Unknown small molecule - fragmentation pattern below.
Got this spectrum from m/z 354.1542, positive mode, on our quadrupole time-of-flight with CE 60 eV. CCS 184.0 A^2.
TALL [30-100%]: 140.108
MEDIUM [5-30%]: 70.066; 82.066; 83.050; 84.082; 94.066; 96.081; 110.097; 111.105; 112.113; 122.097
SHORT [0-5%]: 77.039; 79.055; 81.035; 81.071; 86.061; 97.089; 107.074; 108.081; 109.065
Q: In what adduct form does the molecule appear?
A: [M+H]+
Q: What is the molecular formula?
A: C16H18F3N5O
Q: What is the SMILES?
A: FC(F)(F)c1ccc(-n2nnnc2CN2CCCC3COCC32)cc1
